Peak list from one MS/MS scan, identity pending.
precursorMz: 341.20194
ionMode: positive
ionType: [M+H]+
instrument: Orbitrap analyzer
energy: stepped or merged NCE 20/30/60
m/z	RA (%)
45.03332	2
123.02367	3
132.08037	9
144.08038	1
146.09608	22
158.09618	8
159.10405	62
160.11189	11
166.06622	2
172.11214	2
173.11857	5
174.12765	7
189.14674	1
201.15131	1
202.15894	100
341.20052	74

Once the [M+H]+ adduct is accounted for, M = 341.20194 - 1.0073 = 340.1947 Da.
Elemental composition C21H25FN2O (-1.3 ppm, RDBE 10), picked from 16 formulas within 5 ppm.
Product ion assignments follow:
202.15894 C14H20N+, loss of C7H6FNO
160.11189 C11H14N+, loss of C10H12FNO
159.10405 C11H13N+, loss of C10H13FNO
146.09608 C10H12N+, loss of C11H14FNO
132.08037 C9H10N+, loss of C12H16FNO
Parts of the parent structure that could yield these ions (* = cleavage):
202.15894 *CCc1ccc2c(c1)CCCN2CCC
132.08037 *c1ccc2c(c1)CCCN2*
The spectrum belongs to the C21H25FN2O compound CCCN1CCCc2cc(CCNC(=O)c3ccccc3F)ccc21.
